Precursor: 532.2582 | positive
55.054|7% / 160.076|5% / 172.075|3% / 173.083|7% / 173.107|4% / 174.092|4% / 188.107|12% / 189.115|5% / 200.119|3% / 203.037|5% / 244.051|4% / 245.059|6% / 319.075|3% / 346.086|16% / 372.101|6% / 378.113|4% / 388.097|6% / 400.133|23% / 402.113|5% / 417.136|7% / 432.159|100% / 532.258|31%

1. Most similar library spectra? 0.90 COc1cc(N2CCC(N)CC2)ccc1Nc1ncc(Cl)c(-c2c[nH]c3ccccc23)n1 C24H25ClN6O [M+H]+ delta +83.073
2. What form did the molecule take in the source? [M+H]+
3. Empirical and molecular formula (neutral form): C29H34ClN7O
4. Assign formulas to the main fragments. 432.159 C24H23ClN5O+, 400.133 C23H19ClN5+, 346.086 C19H13ClN5+, 188.107 C12H14NO+, 55.054 C4H7+
5. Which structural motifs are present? methoxy; tertiary amine; aniline nitrogen; benzene ring; indole; piperidine; piperazine
6. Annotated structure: C1(N2CCN(C)CC2)CCN(c2ccc(Nc3ncc(Cl)c(-c4c[nH]c5ccccc45)n3)c(OC)c2)CC1
7. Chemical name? HG-14-10-04
8. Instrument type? Orbitrap ID-X
9. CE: merged NCE 20/30/60
